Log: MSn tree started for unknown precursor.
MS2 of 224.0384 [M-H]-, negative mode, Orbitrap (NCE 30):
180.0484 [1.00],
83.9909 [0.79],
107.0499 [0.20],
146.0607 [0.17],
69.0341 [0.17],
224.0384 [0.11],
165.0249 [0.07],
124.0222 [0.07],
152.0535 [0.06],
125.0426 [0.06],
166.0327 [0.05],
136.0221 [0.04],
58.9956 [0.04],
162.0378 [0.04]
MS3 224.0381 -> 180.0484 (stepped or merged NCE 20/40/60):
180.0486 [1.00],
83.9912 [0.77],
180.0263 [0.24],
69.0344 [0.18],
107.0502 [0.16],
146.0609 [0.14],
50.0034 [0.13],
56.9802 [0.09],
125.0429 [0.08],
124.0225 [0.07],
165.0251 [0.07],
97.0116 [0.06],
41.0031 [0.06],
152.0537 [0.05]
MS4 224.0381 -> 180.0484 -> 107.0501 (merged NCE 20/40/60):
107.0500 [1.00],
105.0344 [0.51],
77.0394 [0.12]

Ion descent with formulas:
C10H10NO3S- -(CO2)-> C9H10NOS-
{"formula": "C10H11NO3S", "smiles": "OC(=O)CN1C(=O)CCCc2sccc21", "name": "2-{5-oxo-4H,5H,6H,7H,8H-thieno[3,2-b]azepin-4-yl}acetic acid"}
